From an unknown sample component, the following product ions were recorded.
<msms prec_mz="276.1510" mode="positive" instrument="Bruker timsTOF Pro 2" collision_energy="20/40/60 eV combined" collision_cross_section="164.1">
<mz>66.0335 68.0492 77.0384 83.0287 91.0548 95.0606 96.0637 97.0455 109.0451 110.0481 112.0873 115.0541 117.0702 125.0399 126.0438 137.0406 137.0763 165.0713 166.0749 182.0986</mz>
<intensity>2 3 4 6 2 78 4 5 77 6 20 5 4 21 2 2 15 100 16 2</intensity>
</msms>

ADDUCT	[M+H]+
PRECURSOR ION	C15H19FN3O+
DIAGNOSTIC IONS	109.0451 = fluorobenzyl; 77.0384 = phenyl
FORMULA	C15H18FN3O
SMILES	Cc1n[nH]cc1CNC1CCCOc2ccc(F)cc21
NAME	7-fluoro-N-[(3-methyl-1H-pyrazol-4-yl)methyl]-2,3,4,5-tetrahydro-1-benzoxepin-5-amine
